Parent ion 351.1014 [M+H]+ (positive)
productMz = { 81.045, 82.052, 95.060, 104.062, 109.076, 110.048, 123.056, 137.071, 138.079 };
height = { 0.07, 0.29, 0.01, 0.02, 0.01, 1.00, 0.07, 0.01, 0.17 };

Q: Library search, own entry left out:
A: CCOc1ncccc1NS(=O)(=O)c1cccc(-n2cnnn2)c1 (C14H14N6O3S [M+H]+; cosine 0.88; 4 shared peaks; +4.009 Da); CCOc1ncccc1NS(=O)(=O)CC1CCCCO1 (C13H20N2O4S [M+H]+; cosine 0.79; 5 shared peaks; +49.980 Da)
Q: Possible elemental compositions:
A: C15H16FN4O3P (-0.8 ppm), C16H18N2O5S (+1.4 ppm), C9H15F5N6OS (-2.0 ppm), C10H20F2N2O7S (-5.2 ppm), C13H20Cl2N4O3 (+8.2 ppm); 114 CHNOPSFCl formulas within 10 ppm
Q: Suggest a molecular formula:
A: C16H18N2O5S
Q: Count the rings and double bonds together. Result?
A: 9
Q: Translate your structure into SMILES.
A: CCn1cccc(NS(=O)(=O)c2cc(C)c(C)c(C(=O)O)c2)c1=O
Q: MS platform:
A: Bruker timsTOF Pro 2
Q: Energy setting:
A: 60 eV
Q: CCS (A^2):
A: 176.1
